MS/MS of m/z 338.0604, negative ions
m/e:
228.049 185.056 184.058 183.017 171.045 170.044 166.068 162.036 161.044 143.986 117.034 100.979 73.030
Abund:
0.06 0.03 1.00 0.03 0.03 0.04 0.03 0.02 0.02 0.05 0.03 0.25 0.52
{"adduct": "[M-H]-", "neutral_mass": "339.0674", "candidate_formulas": "C16H15ClFNO4 (+0.9 ppm), C11H18ClF4NO2S (-1.8 ppm), C10H10FN9O2S (+4.3 ppm); 94 CHNOPSFCl formulas within 10 ppm", "formula": "C16H15ClFNO4", "fragments": "184.058 C12H7FN-; 143.986 C5H3ClNO2-; 100.979 C4H2ClO-; 73.030 C3H5O2-", "rdbe": "9", "smiles": "COC(=O)CC(C)(NC(=O)c1ccoc1Cl)c1ccc(F)cc1", "instrument": "Bruker timsTOF Pro 2", "collision_energy": "40 eV", "ccs": "173.0"}
